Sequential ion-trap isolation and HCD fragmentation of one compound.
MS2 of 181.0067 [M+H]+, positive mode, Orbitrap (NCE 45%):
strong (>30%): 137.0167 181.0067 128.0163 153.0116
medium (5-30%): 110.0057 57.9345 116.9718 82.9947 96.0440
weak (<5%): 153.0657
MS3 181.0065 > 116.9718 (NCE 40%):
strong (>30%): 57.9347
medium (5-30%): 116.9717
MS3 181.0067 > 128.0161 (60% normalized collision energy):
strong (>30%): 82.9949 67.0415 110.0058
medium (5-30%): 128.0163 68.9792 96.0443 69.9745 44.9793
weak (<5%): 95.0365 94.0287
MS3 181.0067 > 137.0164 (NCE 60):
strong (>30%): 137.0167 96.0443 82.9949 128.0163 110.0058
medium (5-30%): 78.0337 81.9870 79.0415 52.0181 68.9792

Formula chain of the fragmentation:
C7H5N2O2S+ -(CO2)-> C6H5N2S+
{"formula": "C7H4N2O2S", "smiles": "O=C(O)c1ccnc2ncsc12"}
